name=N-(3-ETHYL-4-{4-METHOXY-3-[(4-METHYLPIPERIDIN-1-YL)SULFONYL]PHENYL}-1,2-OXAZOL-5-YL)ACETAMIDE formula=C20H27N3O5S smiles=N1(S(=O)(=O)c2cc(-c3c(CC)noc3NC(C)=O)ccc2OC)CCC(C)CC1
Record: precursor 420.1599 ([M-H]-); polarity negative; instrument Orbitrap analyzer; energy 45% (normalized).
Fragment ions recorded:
  41.998:16 (CNO-)
  95.014:9
  123.009:48
  139.004:15
  162.059:51 (C6H12NO2S-)
  253.078:73
  269.073:42
  279.081:100 (C13H15N2O3S-)
  281.073:44
  291.081:18 (C14H15N2O3S-)
  319.113:14 (C16H19N2O3S-)
  320.120:45 (C16H20N2O3S-)
  348.103:10 (C16H18N3O4S-)
  350.095:27
